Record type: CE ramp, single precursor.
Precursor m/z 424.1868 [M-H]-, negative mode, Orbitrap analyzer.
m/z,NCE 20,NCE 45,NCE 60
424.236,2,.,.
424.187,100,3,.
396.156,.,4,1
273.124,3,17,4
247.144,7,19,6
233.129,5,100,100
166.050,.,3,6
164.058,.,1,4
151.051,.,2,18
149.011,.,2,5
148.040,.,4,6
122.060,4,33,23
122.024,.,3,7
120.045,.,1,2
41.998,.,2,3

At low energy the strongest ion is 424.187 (C23H26N3O5-), but at high energy 233.129 (C13H17N2O2-) outgrows it.
{"fragments": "273.124 C15H17N2O3-, 247.144 C14H19N2O2-, 233.129 C13H17N2O2-, 151.051 C7H7N2O2-, 122.060 C7H8NO-", "formula": "C23H27N3O5", "smiles": "O=C(Cn1c2c(c(=O)n(C3CCCCC3)c1=O)CCC2)Nc1ccc2c(c1)OCCO2"}
